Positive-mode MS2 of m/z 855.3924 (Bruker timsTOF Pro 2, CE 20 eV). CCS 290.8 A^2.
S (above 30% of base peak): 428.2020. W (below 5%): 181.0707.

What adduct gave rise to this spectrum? [2M+H]+. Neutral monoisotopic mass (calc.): 427.1930. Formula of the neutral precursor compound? C23H29N3O3S.
